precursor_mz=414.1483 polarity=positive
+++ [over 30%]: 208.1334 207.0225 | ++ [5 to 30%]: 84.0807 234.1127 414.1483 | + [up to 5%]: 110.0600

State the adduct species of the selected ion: [M+H]+. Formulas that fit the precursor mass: C21H23N3O4S (+0.2 ppm), C29H19NO2 (-1.3 ppm), C12H23F4N3O8 (-2.7 ppm); 84 CHNOPSFCl formulas within 5 ppm. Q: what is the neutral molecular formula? C21H23N3O4S. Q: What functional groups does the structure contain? methoxy; urea; benzene ring; piperidine; thiazole. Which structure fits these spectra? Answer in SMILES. COc1ccc(OC2CCN(C(=O)Nc3nc4c(OC)cccc4s3)CC2)cc1. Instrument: Orbitrap ID-X. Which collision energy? NCE 20.
